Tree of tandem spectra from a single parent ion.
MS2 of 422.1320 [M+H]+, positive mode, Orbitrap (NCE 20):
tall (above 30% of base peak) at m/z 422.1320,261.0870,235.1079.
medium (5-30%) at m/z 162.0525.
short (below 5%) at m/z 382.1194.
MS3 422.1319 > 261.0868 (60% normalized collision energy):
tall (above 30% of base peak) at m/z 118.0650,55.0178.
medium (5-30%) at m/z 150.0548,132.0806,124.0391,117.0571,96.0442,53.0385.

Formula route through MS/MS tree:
C20H19F3N3O4+ -(C7H6F3N)-> C13H13N2O4+
Q: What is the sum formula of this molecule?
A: C20H18F3N3O4
Q: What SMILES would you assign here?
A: O=C(NCC1CC(=O)N(c2ccc3c(c2)OCO3)C1)Nc1cccc(C(F)(F)F)c1
